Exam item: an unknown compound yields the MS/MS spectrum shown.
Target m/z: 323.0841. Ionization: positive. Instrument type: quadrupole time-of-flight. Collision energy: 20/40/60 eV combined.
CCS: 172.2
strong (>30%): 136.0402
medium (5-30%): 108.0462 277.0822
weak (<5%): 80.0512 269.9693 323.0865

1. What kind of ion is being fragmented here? [M+H]+
2. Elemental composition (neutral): C15H12F2N2O4
3. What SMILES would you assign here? Cc1ccc(C(=O)NC(C(=O)O)c2cc(F)ccc2F)c(=O)[nH]1
